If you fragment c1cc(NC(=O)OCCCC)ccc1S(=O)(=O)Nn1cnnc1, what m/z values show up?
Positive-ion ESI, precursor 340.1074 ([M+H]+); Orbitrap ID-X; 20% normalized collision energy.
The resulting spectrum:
strong (>30%): 57.0698 [C4H9+] 70.0398 [C2H4N3+] 107.0602 207.1128 340.1072 [C13H18N5O4S+]
medium (5-30%): 151.0501 163.1230
weak (<5%): 284.0451 [C9H10N5O4S+]
